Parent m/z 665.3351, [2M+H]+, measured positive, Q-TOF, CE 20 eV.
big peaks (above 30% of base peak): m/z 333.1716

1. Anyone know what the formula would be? C20H20N4O
